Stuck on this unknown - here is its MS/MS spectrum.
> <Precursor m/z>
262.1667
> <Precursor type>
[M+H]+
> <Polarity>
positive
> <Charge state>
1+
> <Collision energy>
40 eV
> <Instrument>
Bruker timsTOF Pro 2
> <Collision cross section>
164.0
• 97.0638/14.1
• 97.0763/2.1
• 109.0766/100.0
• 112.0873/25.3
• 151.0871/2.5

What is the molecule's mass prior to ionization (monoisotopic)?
261.1590
What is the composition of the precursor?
C13H20N5O+
Which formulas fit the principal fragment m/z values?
112.0873 C5H10N3+; 109.0766 C6H9N2+
The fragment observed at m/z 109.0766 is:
C6H9N2+
Fragment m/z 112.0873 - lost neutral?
C8H10N2O
Proposed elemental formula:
C13H19N5O
Rings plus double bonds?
7
Functional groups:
amide; pyrazole
Which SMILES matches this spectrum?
Cc1c(CCC(=O)N(C)c2ccn(C)n2)cnn1C
